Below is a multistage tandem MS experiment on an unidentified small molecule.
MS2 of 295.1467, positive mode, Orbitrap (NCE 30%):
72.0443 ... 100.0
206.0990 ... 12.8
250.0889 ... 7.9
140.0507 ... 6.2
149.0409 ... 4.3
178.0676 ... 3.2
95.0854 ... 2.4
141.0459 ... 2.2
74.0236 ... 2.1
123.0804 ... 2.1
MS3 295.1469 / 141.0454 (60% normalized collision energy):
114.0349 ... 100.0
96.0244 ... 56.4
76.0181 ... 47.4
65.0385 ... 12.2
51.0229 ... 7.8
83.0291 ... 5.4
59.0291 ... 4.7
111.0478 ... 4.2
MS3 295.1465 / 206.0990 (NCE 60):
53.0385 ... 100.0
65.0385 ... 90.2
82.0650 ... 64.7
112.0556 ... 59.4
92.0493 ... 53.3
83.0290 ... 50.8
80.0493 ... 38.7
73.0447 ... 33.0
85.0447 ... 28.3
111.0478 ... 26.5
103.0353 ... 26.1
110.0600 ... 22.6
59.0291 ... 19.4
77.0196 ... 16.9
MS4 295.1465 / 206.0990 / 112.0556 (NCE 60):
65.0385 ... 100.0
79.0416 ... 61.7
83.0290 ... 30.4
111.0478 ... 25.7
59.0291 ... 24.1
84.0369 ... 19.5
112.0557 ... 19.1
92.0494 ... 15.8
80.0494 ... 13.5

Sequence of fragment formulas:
C12H21F2N2O4+, minus C3H7NO2 gives C9H14F2NO2+
1. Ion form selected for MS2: [M+H]+
2. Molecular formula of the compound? C12H20F2N2O4
3. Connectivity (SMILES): CN(C)C(=O)N1CCC(O)(C(F)(F)C(=O)OCC)CC1
